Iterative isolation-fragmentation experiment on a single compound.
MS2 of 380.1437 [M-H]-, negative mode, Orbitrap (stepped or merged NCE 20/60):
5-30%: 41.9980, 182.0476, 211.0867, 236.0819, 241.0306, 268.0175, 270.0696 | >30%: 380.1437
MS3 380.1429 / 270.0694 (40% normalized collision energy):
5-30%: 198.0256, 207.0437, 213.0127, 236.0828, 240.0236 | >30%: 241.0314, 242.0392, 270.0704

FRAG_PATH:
C21H22N3O2S-, minus C7H10O gives C14H12N3OS-
Formula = C21H23N3O2S
Name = N-(6-ETHYL-5-OXO-5,6-DIHYDROPYRIDO[2,3-B][1,5]BENZOTHIAZEPIN-9-YL)CYCLOHEXANECARBOXAMIDE
Smiles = CCN1C(=O)c2cccnc2Sc2cc(NC(=O)C3CCCCC3)ccc21
